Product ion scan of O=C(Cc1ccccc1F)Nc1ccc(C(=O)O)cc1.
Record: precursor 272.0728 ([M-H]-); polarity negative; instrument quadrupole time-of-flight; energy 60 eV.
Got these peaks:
91.053, 3
92.051, 100
109.046, 68
118.030, 34
131.035, 2
131.039, 14
132.046, 62
135.024, 3
166.068, 31
Collision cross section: 163.2
